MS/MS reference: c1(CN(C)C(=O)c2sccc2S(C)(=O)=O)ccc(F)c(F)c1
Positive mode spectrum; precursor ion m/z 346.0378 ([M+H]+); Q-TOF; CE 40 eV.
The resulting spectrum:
- high [30-100%]: 127.0360 [C7H5F2+]
- mid [5-30%]: 188.9682 [C6H5O3S2+]
- low [0-5%]: 101.0198
